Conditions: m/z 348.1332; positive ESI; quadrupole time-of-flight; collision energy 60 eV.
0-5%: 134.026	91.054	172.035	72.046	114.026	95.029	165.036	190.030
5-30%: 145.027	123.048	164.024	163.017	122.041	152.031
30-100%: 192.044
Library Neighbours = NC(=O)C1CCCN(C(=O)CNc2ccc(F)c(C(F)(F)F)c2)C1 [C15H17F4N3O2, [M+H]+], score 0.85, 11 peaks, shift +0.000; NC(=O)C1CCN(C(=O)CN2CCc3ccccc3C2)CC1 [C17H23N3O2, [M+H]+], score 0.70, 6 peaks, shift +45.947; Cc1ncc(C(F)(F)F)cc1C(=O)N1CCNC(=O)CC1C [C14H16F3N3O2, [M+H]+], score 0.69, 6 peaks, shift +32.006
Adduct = [M+H]+
Candidate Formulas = C15H17F4N3O2 (+0.7 ppm), C11H25NO9S (+2.7 ppm), C13H22N3O6P (+3.7 ppm); 73 CHNOPSFCl formulas within 10 ppm
Formula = C15H17F4N3O2
Smiles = CN(CC(=O)NC1CC1)C(=O)CNc1ccc(F)c(C(F)(F)F)c1
